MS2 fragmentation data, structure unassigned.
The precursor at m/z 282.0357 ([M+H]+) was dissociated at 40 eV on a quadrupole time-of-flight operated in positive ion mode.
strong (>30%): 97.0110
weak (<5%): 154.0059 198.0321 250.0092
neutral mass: 281.0277
precursor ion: C13H13ClNO2S+
fragments: 250.0092 C12H9ClNOS+; 97.0110 C5H5S+
neutral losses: CH4O (methanol) to 250.0092
formula: C13H12ClNO2S
rdbe: 8
groups: ester; methoxy; aniline nitrogen; benzene ring; thiophene; aryl chloride
smiles: c1sccc1CNc1ccc(C(=O)OC)c(Cl)c1
